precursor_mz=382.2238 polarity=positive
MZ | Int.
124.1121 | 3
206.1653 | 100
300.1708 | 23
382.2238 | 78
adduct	[M+H]+
candidate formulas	C21H27N5O2 (+0.1 ppm), C13H31N7O4S (+1.8 ppm), C16H27F4N5O (+3.5 ppm); 18 CHNOPSFCl formulas within 5 ppm
formula	C21H27N5O2
smiles	COc1ccc2c(=O)n(CC3CCN(CCn4cc(C)cn4)CC3)cnc2c1
instrument	Orbitrap ID-X
collision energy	NCE 20%
